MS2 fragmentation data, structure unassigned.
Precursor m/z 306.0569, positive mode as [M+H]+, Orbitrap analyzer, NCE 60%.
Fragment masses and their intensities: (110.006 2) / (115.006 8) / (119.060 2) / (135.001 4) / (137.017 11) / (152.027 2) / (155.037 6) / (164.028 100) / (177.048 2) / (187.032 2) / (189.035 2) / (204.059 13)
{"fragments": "204.059 C10H10N3S+, 164.028 C7H6N3S+, 155.037 C7H8ClN2+, 137.017 C6H5N2S+, 115.006 C4H4ClN2+", "formula": "C13H12ClN5S", "groups": "aniline nitrogen, thiophene, pyrazole, pyrimidine, aryl chloride", "smiles": "Clc1cnn(CC2CN(c3ncnc4ccsc34)C2)c1", "name": "4-chloro-1-[(1-{thieno[3,2-d]pyrimidin-4-yl}azetidin-3-yl)methyl]-1H-pyrazole"}
